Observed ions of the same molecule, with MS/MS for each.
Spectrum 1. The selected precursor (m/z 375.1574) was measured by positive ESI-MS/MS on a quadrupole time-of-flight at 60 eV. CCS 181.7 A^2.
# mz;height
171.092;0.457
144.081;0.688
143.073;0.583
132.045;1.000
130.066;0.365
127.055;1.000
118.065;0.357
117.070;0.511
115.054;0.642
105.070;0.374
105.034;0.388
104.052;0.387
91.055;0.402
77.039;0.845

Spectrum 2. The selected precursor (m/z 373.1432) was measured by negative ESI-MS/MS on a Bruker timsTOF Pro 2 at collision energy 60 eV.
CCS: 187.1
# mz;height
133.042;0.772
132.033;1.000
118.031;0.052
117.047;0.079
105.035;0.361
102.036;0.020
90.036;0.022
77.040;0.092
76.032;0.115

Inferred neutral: 374.1501 from 375.1574 as [M+H]+, 374.1505 from 373.1432 as [M-H]-
1. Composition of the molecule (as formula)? C20H18N6O2
2. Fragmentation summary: from the [M+H]+ precursor, 171.092 C11H11N2+, 144.081 C10H10N+, 143.073 C10H9N+, 132.045 C8H6NO+, 77.039 C6H5+
3. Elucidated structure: O=C(Cn1nnc2ccccc2c1=O)NCc1ccccc1Cn1cccn1
